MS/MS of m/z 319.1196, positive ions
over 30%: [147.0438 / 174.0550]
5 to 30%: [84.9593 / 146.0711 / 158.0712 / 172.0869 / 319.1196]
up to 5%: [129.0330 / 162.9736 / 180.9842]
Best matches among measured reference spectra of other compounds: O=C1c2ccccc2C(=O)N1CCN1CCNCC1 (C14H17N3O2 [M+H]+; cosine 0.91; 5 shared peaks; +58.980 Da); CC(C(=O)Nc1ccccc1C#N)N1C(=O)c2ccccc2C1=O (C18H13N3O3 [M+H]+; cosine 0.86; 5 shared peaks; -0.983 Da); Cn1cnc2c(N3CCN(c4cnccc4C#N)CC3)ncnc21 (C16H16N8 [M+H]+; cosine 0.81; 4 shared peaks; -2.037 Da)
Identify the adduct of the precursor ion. [M+H]+
Formulas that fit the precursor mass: C18H14N4O2 (+2.0 ppm), C18H22OS2 (+3.5 ppm), C14H22O6S (-4.4 ppm); 33 CHNOPSFCl formulas within 5 ppm
Proposed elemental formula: C18H14N4O2
Chemical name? 2-{2-[3-(pyridin-3-yl)-1H-pyrazol-1-yl]ethyl}-2,3-dihydro-1H-isoindole-1,3-dione
Annotated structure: O=C1c2ccccc2C(=O)N1CCn1ccc(-c2cccnc2)n1
MS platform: Orbitrap ID-X
Energy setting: NCE 45%
